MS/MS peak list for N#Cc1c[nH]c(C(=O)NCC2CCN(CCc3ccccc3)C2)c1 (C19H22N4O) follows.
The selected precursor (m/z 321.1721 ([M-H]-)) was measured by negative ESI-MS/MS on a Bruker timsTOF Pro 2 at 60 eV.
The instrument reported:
strong (>30%): 91.030 [C5H3N2-] 174.067 [C9H8N3O-] 90.022 [C5H2N2-] 147.041 [C7H5N3O-] 118.017 [C6H2N2O-]
medium (5-30%): 158.035 [C8H4N3O-] 117.045 [C7H5N2-]
Ion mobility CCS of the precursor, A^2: 195.2
